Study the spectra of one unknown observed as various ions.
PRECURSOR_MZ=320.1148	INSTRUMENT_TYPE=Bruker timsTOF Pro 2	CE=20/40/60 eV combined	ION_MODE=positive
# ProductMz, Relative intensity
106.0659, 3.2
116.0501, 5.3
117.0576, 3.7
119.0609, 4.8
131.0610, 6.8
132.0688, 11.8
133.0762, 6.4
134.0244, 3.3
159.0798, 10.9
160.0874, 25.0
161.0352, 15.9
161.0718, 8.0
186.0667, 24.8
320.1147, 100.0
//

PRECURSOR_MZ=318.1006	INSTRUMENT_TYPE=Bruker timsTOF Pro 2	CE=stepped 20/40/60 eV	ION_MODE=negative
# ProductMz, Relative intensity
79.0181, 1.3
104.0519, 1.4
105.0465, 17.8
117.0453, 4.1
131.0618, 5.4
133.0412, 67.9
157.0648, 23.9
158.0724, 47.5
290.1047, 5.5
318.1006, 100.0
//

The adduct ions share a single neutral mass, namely 319.1075 from 320.1148 as [M+H]+; 319.1079 from 318.1006 as [M-H]-.
Formula	C17H13N5O2
Fragments	from the [M-H]- precursor, 290.1047 C16H12N5O-, 158.0724 C9H8N3-, 133.0412 C7H5N2O-, 117.0453 C7H5N2-, 105.0465 C6H5N2-
Smiles	O=C(Nc1ccc(-n2ccnc2)cc1)c1cn[nH]c1-c1ccco1
